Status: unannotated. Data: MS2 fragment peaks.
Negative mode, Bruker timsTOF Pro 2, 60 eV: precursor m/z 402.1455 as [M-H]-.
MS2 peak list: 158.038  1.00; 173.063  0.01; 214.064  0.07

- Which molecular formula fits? C23H21N3O4
- Report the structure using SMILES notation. CCc1ccc2oc(C(=O)Nc3c(C)n(C)n(-c4ccccc4)c3=O)cc(=O)c2c1
